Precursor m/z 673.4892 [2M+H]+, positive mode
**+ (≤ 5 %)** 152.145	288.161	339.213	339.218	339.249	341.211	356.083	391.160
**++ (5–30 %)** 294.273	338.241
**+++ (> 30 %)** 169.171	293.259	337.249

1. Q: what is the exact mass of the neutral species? 336.2413
2. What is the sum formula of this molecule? C19H32N2O3
3. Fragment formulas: 337.249 C19H33N2O3+; 293.259 C18H33N2O+; 169.171 C10H21N2+
4. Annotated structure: O=C(O)C1(C(=O)NCC2CCN(CC3CC3)CC2)CCCCCC1
5. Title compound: 1-({[1-(cyclopropylmethyl)piperidin-4-yl]methyl}carbamoyl)cycloheptane-1-carboxylic acid
6. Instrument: Bruker timsTOF Pro 2
7. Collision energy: 40 eV
8. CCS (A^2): 255.8
